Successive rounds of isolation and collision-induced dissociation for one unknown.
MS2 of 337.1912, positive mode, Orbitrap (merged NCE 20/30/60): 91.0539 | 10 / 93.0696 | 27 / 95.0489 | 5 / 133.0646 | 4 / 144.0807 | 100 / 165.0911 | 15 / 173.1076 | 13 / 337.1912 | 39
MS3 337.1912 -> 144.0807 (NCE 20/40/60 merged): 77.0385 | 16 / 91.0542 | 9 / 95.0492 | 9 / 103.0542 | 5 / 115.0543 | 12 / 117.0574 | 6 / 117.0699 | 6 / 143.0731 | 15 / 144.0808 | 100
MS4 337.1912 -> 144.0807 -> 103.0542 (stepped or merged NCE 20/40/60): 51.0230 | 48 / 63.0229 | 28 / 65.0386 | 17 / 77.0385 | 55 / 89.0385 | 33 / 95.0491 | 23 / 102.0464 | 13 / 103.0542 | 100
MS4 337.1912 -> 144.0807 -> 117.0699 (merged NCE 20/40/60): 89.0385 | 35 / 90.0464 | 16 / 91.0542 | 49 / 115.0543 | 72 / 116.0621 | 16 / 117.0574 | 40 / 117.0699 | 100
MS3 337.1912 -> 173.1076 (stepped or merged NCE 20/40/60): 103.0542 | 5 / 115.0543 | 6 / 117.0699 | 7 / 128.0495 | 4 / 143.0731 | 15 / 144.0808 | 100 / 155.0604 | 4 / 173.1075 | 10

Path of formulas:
C21H25N2O2+ -(C11H15NO2)-> C10H10N+ -(C2H3N)-> C8H7+
C21H25N2O2+ -(C11H15NO2)-> C10H10N+ -(CHN)-> C9H9+
{"adduct": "[M+H]+", "formula": "C21H24N2O2", "np_class": "Alkaloids / Tryptophan alkaloids", "smiles": "c1cccc2[nH]c3c(c12)CCN1CC2C=C(CC)C1C3(C(=O)OC)C2", "name": "Catharanthine", "reported_from": "Catharanthus roseus, Tabernaemontana divaricata and others"}
